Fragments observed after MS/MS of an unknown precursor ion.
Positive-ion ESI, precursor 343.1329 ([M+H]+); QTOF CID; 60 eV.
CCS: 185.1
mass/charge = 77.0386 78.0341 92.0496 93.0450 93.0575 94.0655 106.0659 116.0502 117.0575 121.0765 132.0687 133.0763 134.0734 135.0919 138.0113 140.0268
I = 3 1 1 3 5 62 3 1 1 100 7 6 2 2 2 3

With [M+H]+ as the ion type, we get M = 343.1329 - 1.0073 = 342.1256.
formula_candidates=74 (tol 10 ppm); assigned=C18H19ClN4O; error=+2.6 ppm; rdbe=11
Consistent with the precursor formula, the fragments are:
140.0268 C7H7ClN+, loss of C11H13N3O
133.0763 C8H9N2+, loss of C10H11ClN2O
132.0687 C8H8N2+, loss of C10H12ClN2O
121.0765 C7H9N2+, loss of C11H11ClN2O
106.0659 C7H8N+, loss of C11H12ClN3O
94.0655 C6H8N+, loss of C12H12ClN3O
93.0575 C6H7N+, loss of C12H13ClN3O
93.0450 C5H5N2+, loss of C13H15ClN2O
77.0386 C6H5+, loss of C12H15ClN4O; phenyl
Product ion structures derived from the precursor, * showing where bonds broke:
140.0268 *CN(*)c1ccc(Cl)cc1
132.0687 *c1ccnc2c1CN(*)CC2
93.0450 *c1nccc(N)c1*
77.0386 *c1ccc(*)cc1
Result: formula C18H19ClN4O, SMILES Nc1ccnc2c1CN(C1CCN(c3ccc(Cl)cc3)C1=O)CC2
